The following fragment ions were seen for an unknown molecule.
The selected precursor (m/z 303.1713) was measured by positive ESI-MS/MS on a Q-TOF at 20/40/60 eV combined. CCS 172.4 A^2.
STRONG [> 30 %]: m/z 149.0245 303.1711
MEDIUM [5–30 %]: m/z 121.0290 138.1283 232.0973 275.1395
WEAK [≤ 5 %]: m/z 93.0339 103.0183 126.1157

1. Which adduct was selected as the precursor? [M+H]+
2. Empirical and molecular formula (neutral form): C17H22N2O3
3. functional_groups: carboxylic acid; amide; tertiary amine; benzene ring; pyrrolidine
4. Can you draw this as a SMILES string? CC1C(N2CCCC2)CCN1C(=O)c1ccc(C(=O)O)cc1
